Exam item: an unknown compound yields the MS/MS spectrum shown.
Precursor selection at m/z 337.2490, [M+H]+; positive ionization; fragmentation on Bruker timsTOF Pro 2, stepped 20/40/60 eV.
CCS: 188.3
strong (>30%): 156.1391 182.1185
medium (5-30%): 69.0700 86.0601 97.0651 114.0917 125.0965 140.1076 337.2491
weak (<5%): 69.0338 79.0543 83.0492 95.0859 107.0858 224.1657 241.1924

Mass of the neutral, [M+H]+ basis: 337.2490 - 1.0073 = 336.2417 Da
16 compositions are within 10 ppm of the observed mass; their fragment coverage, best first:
C19H32N2O3 +1.3 ppm, 100%
C12H32N8OS -0.8 ppm, 57%
C15H28N8O +9.3 ppm, 56%
Preferred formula C19H32N2O3 -- +1.3 ppm, RDBE 5, strongest fragment support.
Key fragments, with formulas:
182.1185 C10H16NO2+, loss of C9H17NO
156.1391 C9H18NO+, loss of C10H15NO2
140.1076 C8H14NO+, loss of C11H19NO2
125.0965 C8H13O+, loss of C11H20N2O2
114.0917 C6H12NO+, loss of C13H21NO2
86.0601 C4H8NO+, loss of C15H25NO2
69.0700 C5H9+, loss of C14H24N2O3
Fragmentation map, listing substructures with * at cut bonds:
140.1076 *C(C)NC(=O)C1CCCC1
125.0965 *C1C2CCOC2C1(C)C
114.0917 *NC(=O)C1CCCC1
69.0700 *C1CCCC1
All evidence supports C19H32N2O3 with the connectivity C1COC2C1C(N(C)C(=O)CC(C)NC(=O)C1CCCC1)C2(C)C.
